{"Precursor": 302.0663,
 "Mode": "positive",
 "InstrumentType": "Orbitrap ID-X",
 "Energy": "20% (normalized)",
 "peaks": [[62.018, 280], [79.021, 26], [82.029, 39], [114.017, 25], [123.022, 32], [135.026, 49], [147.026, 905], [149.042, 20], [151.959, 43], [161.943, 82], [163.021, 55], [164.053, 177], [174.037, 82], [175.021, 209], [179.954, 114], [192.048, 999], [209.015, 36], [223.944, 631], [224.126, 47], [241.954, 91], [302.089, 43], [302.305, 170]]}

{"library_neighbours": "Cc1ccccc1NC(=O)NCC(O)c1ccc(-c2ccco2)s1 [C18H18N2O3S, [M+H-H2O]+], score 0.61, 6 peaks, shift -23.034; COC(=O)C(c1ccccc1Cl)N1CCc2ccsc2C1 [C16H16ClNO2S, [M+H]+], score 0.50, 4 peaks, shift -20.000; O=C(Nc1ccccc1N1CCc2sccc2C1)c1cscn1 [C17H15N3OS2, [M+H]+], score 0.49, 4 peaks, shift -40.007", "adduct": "[M+H]+", "candidate_formulas": "C13H11ClF3N3 (-1.1 ppm), C16H15NOS2 (-1.6 ppm), C11H15F4NS2 (+2.7 ppm), C9H12FN7S2 (+3.5 ppm); 25 CHNOPSFCl formulas within 5 ppm", "formula": "C16H15NOS2", "precursor_ion": "C16H16NOS2+"}
